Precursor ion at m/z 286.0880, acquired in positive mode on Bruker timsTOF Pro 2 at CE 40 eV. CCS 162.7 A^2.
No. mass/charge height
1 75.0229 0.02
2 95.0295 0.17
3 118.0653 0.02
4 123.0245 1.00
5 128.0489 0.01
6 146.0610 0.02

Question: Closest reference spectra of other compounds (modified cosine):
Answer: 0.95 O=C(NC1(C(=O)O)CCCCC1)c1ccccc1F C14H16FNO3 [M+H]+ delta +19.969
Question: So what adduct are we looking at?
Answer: [M+H]+
Question: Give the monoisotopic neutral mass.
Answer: 285.0801
Question: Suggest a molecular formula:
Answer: C16H12FNO3
Question: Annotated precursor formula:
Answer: C16H13FNO3+
Question: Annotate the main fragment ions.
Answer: 123.0245 C7H4FO+, 95.0295 C6H4F+
Question: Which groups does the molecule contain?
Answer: carboxylic acid, amide, benzene ring, aryl fluoride
Question: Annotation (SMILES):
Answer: O=C(O)c1ccc2c(c1)CCN2C(=O)c1ccccc1F
